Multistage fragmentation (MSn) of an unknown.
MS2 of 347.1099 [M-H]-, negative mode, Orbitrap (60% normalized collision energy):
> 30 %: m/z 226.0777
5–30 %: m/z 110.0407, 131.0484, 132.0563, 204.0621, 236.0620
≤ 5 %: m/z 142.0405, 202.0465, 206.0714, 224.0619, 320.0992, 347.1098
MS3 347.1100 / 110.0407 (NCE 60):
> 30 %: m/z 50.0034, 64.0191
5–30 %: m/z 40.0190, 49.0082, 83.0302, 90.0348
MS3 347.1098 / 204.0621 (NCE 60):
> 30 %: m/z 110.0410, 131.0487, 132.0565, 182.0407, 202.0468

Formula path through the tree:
C20H13F2N4-, minus C14H8FN3 gives C6H5FN-
State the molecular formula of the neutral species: C20H14F2N4
What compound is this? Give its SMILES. Fc1ccc(Nc2nc3ccccc3nc2Nc2ccc(F)cc2)cc1
